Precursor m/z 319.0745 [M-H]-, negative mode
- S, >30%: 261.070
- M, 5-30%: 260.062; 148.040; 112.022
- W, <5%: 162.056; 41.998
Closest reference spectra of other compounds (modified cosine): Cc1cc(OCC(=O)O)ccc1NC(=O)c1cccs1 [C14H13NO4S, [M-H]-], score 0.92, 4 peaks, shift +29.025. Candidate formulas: C16H9FN6O (-1.3 ppm), C21H11F3 (+1.5 ppm), C9H21ClN2O6S (+2.8 ppm), C15H16N2O4S (-4.1 ppm); 39 CHNOPSFCl formulas within 5 ppm. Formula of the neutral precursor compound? C15H16N2O4S. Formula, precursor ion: C15H15N2O4S-. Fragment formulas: 261.070 C13H13N2O2S-; 260.062 C13H12N2O2S-; 162.056 C9H8NO2-; 148.040 C8H6NO2-; 112.022 C5H6NS-. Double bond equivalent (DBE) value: 9. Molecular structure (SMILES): Cc1nc(C)c(C(=O)Nc2ccc(OCC(=O)O)cc2C)s1. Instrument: Orbitrap ID-X. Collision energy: 30% (normalized).
